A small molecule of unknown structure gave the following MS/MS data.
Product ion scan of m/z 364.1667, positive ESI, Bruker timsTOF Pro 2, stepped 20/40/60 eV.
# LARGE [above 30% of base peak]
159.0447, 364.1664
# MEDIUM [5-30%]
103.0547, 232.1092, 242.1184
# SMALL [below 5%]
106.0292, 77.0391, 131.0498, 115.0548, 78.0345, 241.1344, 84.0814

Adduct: [M+H]+
Formula: C21H21N3O3
Groups: amide, benzene ring, pyridine, piperidine, furan
Smiles: Cc1c(C(=O)N2CCC(NC(=O)c3cccnc3)CC2)oc2ccccc12
